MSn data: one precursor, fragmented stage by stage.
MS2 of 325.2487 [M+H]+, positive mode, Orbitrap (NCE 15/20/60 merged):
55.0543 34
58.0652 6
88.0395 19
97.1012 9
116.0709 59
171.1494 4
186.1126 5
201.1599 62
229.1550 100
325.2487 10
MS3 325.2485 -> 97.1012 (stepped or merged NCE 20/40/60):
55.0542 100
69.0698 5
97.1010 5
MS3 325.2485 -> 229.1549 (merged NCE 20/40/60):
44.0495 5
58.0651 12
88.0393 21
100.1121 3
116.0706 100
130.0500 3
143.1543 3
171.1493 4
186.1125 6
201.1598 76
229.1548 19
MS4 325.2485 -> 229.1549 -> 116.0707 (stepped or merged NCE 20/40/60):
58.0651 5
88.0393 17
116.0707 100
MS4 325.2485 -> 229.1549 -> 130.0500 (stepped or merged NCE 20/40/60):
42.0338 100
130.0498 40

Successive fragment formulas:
C18H33N2O3+ -(C11H20N2O3)-> C7H13+
C18H33N2O3+ -(C7H12)-> C11H21N2O3+ -(C6H11NO)-> C5H10NO2+
{"formula": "C18H32N2O3", "smiles": "CC(C)CC1C(=O)NCCCN1C(=O)COC1CCC(C)CC1"}
